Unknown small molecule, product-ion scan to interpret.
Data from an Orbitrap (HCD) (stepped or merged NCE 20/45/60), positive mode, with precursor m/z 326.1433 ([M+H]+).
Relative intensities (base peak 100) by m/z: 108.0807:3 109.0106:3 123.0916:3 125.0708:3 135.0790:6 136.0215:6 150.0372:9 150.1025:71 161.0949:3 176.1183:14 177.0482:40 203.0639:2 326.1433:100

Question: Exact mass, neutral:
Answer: 325.1361
Question: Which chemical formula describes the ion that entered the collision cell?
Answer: C17H20N5S+
Question: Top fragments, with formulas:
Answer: 177.0482 C9H9N2S+; 176.1183 C10H14N3+; 150.1025 C8H12N3+
Question: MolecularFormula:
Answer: C17H19N5S
Question: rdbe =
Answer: 11
Question: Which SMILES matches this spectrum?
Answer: CCc1cnc(N2CCN(c3nc4ccccc4s3)CC2)nc1
Question: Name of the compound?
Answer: 2-[4-(5-ethylpyrimidin-2-yl)piperazin-1-yl]-1,3-benzothiazole
